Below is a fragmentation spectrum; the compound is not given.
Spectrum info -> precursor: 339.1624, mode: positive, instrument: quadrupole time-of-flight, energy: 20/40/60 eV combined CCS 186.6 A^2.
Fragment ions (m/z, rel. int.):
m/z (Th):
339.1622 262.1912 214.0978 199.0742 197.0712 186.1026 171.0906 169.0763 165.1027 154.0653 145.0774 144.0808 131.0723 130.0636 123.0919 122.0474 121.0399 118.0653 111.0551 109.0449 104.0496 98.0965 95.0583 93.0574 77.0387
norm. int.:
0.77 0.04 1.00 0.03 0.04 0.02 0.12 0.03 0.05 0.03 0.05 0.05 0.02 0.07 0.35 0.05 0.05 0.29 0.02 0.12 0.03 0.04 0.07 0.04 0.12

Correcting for [M+H]+, the parent compound comes out at 339.1624 - 1.0073 = 338.1551 Da.
Elemental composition C19H19FN4O (+2.5 ppm, RDBE 12), picked from 47 formulas within 10 ppm.
Explaining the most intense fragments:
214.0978 C12H12N3O+, loss of C7H8FN
171.0906 C11H11N2+, loss of C8H9FN2O
123.0919 C7H11N2+, loss of C12H9FN2O
122.0474 C6H6N2O+, loss of C13H14FN2
118.0653 C8H8N+, loss of C11H12FN3O
109.0449 C7H6F+, loss of C12H14N4O; fluorobenzyl
77.0387 C6H5+, loss of C13H15FN4O; phenyl
Parts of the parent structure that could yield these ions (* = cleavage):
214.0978 *C(=O)Nc1c(C)nn(-c2ccccc2)c1C
171.0906 *c1c(C)nn(-c2ccccc2)c1C
109.0449 *Cc1ccc(F)cc1
77.0387 *c1ccccc1
Formula C19H19FN4O - structure Cc1nn(-c2ccccc2)c(C)c1NC(=O)NCc1ccc(F)cc1.
